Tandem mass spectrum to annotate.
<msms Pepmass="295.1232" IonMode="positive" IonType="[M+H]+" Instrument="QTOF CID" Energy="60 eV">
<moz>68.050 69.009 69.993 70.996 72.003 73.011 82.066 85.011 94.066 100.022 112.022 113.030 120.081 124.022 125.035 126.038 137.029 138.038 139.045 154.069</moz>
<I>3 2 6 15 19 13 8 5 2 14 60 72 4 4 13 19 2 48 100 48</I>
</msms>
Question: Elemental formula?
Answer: C13H18N4O2S
Question: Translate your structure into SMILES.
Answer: C(=O)(Nc1cc(C)on1)NC(C)(CC)c1nc(C)cs1
